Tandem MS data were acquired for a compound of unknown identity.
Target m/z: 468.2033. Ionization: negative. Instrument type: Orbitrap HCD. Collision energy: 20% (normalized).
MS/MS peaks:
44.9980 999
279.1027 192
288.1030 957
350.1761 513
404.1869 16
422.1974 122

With [M+HCOO]- as the ion type, we get M = 468.2033 - 44.9982 = 423.2051.
The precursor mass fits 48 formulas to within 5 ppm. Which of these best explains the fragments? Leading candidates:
C25H29NO5 +1.2 ppm, 100%
C26H25N5O -1.9 ppm, 100%
C15H27F2N7O5 +2.2 ppm, 100%
C26H25N5O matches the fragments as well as C25H29NO5; still, the formula is C25H29NO5 (+1.2 ppm, RDBE 12).
Explaining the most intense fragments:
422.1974 C25H28NO5-, loss of formic acid from the adduct (CH2O2)
350.1761 C22H24NO3-, loss of C4H6O4
288.1030 C19H14NO2-, loss of C7H16O5
279.1027 C18H15O3-, loss of C8H15NO4
Putative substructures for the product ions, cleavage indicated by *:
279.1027 *Oc1cc(C)cc2oc(=O)c(Cc3ccccc3)c(C)c12
So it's COCCCNC(=O)C(C)Oc1cc(C)cc2oc(=O)c(Cc3ccccc3)c(C)c12, which fits C25H29NO5.
